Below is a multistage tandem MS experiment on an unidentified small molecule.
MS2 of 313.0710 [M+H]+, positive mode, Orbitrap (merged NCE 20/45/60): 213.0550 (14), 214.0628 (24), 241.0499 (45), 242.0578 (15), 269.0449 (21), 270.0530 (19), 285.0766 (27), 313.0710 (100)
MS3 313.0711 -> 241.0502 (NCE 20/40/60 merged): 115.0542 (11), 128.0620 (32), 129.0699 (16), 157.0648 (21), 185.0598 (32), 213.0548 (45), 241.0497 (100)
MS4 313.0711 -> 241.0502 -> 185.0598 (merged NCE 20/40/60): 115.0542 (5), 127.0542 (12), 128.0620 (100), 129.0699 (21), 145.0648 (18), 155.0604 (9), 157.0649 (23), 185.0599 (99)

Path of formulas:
C17H13O6+ -(C3H4O2)-> C14H9O4+ -(C2O2)-> C12H9O2+
- Formula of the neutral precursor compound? C17H12O6
- What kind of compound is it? Furanocoumarins
- Please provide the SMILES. COc1cc2c(c3oc(=O)c4c(c13)CCC4=O)C1C=COC1O2
- Compound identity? AFLATOXIN B1
